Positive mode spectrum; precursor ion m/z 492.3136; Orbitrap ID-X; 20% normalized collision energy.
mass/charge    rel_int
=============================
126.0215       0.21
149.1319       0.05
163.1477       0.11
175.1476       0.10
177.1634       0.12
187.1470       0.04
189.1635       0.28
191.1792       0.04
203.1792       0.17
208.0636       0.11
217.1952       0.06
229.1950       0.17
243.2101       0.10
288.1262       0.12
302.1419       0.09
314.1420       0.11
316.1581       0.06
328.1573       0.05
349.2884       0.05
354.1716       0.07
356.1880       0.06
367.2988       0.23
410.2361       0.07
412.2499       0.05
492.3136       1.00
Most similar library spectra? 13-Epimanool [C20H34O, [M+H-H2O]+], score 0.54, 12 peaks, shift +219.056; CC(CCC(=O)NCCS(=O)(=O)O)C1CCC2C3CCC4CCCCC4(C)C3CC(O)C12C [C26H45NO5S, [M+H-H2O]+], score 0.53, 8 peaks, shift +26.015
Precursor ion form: [M+H-2H2O]+
Neutral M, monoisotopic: 527.3281
Give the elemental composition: C28H49NO6S
Can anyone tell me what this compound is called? Tauro-Obeticholic acid
Structure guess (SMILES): CCC1C(O)C2C3CCC(C(C)CCC(=O)NCCS(=O)(=O)O)C3(C)CCC2C2(C)CCC(O)CC12
